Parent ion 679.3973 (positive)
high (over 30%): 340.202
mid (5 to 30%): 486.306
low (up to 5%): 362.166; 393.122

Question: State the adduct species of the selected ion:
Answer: [2M+H]+
Question: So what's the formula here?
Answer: C20H25N3O2
Question: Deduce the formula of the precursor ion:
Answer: C40H51N6O4+
Question: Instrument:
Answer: Bruker timsTOF Pro 2
Question: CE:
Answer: 20 eV
Question: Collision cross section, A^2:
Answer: 266.8
